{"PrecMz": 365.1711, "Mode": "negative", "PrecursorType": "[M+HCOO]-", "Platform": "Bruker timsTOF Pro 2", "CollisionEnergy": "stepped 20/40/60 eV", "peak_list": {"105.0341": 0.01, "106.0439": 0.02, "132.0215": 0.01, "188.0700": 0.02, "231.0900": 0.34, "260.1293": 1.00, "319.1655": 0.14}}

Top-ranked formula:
C17H24N2O4
Structural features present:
amide, alcohol, benzene ring, piperidine
Any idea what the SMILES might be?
CCOc1ccc(CC(=O)N2CCCC(O)(CC(N)=O)C2)cc1
